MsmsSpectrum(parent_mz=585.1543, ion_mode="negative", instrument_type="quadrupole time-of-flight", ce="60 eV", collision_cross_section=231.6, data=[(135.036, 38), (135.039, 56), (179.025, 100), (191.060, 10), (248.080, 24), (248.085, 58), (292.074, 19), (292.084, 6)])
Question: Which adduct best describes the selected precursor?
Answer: [2M-H]-
Question: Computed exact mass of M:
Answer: 293.0812
Question: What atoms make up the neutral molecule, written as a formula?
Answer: C13H12FN3O4
Question: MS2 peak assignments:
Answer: 292.074 C13H11FN3O4-; 135.036 C7H4FN2-
Question: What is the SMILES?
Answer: O=C(O)C1COCCN1C(=O)c1cc(F)cc2[nH]cnc12
